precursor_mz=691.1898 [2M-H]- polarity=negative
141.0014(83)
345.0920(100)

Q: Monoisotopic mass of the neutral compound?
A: 346.0987
Q: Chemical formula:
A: C17H18N2O4S
Q: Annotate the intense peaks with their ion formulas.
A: 141.0014 C6H5O2S-
Q: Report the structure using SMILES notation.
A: c1ccccc1S(=O)(=O)N1CCCC1C(=O)Nc1ccccc1O
Q: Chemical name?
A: (2S)-1-(benzenesulfonyl)-N-(2-hydroxyphenyl)pyrrolidine-2-carboxamide
Q: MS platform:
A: Bruker timsTOF Pro 2
Q: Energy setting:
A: stepped 20/40/60 eV
Q: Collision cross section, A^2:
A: 241.2
